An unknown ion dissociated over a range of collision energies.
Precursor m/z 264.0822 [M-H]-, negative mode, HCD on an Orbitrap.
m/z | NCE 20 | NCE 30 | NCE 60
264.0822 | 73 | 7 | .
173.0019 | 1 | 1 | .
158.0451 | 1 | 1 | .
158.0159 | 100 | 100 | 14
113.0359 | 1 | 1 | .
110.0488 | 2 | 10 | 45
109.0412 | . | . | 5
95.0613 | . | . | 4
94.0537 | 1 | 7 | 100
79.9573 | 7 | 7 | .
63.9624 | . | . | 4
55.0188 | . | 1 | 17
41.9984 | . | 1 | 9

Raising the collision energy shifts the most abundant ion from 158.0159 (C5H6N2O2S-) to 94.0537 (C5H6N2-).
Question: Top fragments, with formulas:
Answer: 158.0159 C5H6N2O2S-, 94.0537 C5H6N2-
Question: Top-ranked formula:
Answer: C12H15N3O2S
Question: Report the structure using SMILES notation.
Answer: Cc1n[nH]c(C)c1S(=O)(=O)N(C)c1ccccc1
